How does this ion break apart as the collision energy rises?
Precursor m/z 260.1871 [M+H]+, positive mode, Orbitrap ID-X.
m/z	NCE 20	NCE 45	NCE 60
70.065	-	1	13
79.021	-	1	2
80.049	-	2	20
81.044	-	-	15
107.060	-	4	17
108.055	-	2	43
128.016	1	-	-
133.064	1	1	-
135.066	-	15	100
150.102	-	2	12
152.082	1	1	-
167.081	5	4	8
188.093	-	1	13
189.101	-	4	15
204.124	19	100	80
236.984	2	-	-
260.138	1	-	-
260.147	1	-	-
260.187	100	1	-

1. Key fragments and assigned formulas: 204.124 C10H14N5+, 189.101 C9H11N5+, 188.093 C9H10N5+, 107.060 C6H7N2+, 81.044 C4H5N2+
2. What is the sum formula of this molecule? C14H21N5
3. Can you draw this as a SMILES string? C(C)(C)c1nccc(Nc2cnn(C(C)(C)C)c2)n1
